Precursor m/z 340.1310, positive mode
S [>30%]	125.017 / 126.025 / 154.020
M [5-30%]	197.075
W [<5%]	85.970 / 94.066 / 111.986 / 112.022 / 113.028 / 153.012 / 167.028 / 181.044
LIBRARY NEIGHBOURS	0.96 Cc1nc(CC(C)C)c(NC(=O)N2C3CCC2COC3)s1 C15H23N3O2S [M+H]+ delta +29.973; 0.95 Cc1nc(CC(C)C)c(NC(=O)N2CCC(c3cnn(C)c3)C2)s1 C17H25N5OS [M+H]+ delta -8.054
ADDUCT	[M+H]+
CANDIDATE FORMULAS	C13H20F3N3O2S (+2.6 ppm), C12H22FN3O5S (-8.0 ppm), C7H21Cl2F2N9 (-8.2 ppm); 64 CHNOPSFCl formulas within 10 ppm
FORMULA	C13H20F3N3O2S
FRAGMENTS	197.075 C9H13N2OS+, 153.012 C6H5N2OS+, 126.025 C5H6N2S+, 125.017 C5H5N2S+
SMILES	Cc1nc(CC(C)C)c(NC(=O)N(C)CC(O)C(F)(F)F)s1
NAME	3-methyl-1-[2-methyl-4-(2-methylpropyl)-1,3-thiazol-5-yl]-3-(3,3,3-trifluoro-2-hydroxypropyl)urea
INSTRUMENT	Bruker timsTOF Pro 2
COLLISION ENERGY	60 eV
CCS	173.1
